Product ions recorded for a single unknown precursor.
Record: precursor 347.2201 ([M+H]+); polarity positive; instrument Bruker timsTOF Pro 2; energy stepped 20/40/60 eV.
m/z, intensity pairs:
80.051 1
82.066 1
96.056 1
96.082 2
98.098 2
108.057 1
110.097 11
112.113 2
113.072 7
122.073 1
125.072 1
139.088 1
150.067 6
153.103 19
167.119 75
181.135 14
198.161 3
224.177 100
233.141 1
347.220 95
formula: C17H26N6O2
smiles: CCN1CCN(C2CCN(C(C)C(=O)Nc3ncccn3)CC2)C1=O
